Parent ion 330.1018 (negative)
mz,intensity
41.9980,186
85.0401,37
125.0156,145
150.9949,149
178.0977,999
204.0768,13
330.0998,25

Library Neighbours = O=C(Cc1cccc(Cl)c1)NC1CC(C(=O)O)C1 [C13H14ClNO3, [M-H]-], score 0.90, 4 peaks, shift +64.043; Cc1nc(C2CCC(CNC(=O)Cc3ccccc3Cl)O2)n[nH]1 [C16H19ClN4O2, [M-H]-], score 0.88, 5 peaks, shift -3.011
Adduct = [M-H]-
Neutral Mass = 331.1088
Candidate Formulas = C17H18ClN3O2 (+1.0 ppm), C12H23F2NO3S2 (+1.0 ppm), C14H19ClFN3O3 (-2.5 ppm), C15H22FNO2S2 (+4.5 ppm); 26 CHNOPSFCl formulas within 5 ppm
Formula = C17H18ClN3O2
Fragments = 85.0401 C3H5N2O-, 41.9980 CNO-
Name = N-(2-{[(4-chlorophenyl)acetyl]amino}ethyl)-6-methylnicotinamide
Smiles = Cc1ccc(C(=O)NCCNC(=O)Cc2ccc(Cl)cc2)cn1
Instrument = Orbitrap ID-X
Collision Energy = NCE 30%
